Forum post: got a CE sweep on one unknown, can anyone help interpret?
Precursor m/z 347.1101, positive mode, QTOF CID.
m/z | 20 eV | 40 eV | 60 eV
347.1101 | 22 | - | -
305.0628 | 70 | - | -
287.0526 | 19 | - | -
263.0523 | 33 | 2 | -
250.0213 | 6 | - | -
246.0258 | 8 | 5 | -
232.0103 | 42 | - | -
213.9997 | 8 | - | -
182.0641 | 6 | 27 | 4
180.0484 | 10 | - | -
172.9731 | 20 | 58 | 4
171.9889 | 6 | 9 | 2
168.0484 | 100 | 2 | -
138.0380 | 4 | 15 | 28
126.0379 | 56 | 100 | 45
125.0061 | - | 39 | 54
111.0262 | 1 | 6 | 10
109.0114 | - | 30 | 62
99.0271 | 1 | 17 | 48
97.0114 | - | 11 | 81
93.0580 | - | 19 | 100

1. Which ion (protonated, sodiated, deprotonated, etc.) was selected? [M+H]+
2. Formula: C14H22N2O4S2
3. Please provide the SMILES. O=C(C)NCCc1ccc(S(=O)(=O)N2CC(OC(C)C)C2)s1
